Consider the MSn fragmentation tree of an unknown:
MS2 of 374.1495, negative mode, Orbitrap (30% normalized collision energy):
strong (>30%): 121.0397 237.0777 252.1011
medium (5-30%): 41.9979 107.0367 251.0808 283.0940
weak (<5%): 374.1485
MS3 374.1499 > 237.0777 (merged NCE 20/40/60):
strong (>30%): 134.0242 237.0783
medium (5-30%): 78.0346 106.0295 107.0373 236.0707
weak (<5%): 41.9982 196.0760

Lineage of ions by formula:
C22H20N3O3- -(C7H9N2O)-> C15H11NO2-
Adduct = [M-H]-
Formula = C22H21N3O3
Smiles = c1cccc(CC(NC(=O)c2cccnc2)C(=O)Nc2ccc(OC)cc2)c1
